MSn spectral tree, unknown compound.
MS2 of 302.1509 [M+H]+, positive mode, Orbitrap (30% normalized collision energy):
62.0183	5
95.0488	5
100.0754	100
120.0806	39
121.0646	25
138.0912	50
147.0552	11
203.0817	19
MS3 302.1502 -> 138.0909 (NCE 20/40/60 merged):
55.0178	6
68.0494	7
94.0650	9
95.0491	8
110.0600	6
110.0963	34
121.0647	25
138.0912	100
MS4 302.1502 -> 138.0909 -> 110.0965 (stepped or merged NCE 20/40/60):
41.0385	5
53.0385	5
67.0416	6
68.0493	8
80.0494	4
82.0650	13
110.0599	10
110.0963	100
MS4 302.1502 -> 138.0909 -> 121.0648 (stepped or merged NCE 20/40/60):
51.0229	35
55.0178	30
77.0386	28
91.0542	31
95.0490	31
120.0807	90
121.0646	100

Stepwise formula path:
C16H20N3O3+ -(C8H8N2O2)-> C8H12NO+ -(CO)-> C7H12N+
C16H20N3O3+ -(C8H8N2O2)-> C8H12NO+ -(H3N)-> C8H9O+
Which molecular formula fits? C16H19N3O3
Class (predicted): Diazanaphthalenes
Annotation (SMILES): O=C(CC1NCCCC1O)Cn1cnc2ccccc2c1=O
What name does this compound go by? Febrifugine
Biological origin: Hydrangea febrifuga, Hydrangea macrophylla
